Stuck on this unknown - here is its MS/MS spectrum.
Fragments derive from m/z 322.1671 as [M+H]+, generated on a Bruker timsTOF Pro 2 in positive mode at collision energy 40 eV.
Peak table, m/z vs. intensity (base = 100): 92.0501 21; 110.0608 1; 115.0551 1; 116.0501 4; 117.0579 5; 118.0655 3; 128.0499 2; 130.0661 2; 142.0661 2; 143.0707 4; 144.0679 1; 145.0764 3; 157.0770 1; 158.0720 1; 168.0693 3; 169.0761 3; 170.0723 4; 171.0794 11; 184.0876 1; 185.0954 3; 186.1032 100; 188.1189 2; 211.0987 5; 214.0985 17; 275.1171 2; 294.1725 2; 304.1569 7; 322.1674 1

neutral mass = 321.1590
precursor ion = C18H20N5O+
fragments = 304.1569 C18H18N5+, 214.0985 C12H12N3O+, 211.0987 C12H11N4+, 186.1032 C11H12N3+, 170.0723 C10H8N3+, 92.0501 C6H6N+
neutral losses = H2O (water) to 304.1569
formula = C18H19N5O
rdbe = 12
groups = amide; pyridine; pyrazole
smiles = c12c(C(=O)Nc3ncccc3C)cc(C3CC3)nc1n(C)nc2C
name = 6-cyclopropyl-1,3-dimethyl-N-(3-methylpyridin-2-yl)-1H-pyrazolo[3,4-b]pyridine-4-carboxamide
